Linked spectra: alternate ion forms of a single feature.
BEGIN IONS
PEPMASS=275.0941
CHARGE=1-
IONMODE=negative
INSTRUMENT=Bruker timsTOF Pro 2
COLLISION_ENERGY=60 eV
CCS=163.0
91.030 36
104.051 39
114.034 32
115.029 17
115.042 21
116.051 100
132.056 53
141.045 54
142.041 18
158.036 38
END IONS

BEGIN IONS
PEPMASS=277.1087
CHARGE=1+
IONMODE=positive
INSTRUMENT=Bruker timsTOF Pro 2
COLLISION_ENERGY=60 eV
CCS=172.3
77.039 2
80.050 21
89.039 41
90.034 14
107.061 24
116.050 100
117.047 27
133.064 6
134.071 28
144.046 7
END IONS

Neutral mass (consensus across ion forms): 276.1014 from 275.0941 as [M-H]-, 276.1014 from 277.1087 as [M+H]+
formula	C16H12N4O
fragments	from the [M-H]- precursor, 158.036 C8H4N3O-; 141.045 C9H5N2-; 132.056 C7H6N3-; 116.051 C8H6N-; 114.034 C8H4N-
smiles	O=C(Nc1ccc2c[nH]nc2c1)c1cccc2cc[nH]c12
